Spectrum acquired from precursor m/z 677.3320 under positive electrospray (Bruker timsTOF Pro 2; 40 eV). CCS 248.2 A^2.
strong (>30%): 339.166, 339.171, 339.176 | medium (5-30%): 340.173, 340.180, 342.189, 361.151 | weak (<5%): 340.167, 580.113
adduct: [2M+H]+
formula: C20H22N2O3
